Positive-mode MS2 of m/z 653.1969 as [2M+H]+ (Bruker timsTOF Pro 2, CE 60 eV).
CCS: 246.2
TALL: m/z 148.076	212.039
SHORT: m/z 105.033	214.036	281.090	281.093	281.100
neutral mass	326.0936
fragments	212.039 C9H10NO3S+; 148.076 C9H10NO+
formula	C14H18N2O5S
groups	carboxylic acid, amide, sulfonamide, benzene ring
smiles	CN(C)S(=O)(=O)c1ccc(C(=O)NC2(C(=O)O)CCC2)cc1
